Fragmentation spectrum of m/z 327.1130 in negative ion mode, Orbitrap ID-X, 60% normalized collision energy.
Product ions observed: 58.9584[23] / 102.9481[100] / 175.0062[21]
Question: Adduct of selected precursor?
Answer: [M-H]-
Question: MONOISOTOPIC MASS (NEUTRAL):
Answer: 328.1203
Question: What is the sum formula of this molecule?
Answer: C16H17ClN6
Question: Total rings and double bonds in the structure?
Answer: 11
Question: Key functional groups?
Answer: aniline nitrogen; benzene ring; pyrrolidine; pyrazole; pyrimidine; aryl chloride
Question: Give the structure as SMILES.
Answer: Cn1ncc2c(Nc3cccc(Cl)c3)nc(N3CCCC3)nc21
